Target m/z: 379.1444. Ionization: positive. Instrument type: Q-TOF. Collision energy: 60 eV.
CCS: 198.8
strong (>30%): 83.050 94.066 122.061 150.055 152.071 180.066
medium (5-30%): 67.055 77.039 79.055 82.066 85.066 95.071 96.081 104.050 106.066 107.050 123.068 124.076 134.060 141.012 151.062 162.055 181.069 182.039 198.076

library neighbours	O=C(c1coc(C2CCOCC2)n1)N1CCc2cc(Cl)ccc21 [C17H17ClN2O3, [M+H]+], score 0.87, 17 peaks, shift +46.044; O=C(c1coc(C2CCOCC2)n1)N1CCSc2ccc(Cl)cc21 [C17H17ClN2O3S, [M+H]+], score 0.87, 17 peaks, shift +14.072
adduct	[M+H]+
formula	C17H22N4O4S
fragments	180.066 C9H10NO3+; 150.055 C8H8NO2+; 83.050 C5H7O+
smiles	O=C(Nc1nc(CN2CCOCC2)cs1)c1coc(C2CCOCC2)n1
